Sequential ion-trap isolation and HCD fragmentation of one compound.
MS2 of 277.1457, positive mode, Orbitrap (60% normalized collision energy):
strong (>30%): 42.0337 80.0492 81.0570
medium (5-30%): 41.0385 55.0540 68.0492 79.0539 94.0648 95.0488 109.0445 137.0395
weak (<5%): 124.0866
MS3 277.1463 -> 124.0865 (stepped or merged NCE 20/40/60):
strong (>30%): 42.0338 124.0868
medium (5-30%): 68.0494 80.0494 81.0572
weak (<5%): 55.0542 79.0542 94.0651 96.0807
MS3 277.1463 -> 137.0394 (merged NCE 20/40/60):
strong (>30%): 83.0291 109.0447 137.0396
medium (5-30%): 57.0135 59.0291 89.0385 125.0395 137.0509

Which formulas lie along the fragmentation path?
C14H18FN4O+ -(C8H8FNO)-> C6H10N3+
C14H18FN4O+ -(C6H12N4)-> C8H6FO+
Question: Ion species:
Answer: [M+H]+
Question: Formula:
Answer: C14H17FN4O
Question: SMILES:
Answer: Cc1ccc(F)cc1C(=O)NC(C)(C)c1cn(C)nn1
